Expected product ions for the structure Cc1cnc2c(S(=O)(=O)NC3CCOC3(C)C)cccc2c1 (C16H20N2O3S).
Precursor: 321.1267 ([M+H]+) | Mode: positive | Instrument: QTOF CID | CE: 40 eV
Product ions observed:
81.0704:3 98.0970:2 99.0808:4 100.0761:6 114.0918:2 115.0545:19 115.0995:7 142.0654:100 162.0374:4 190.0323:22 206.0273:32 223.0540:8
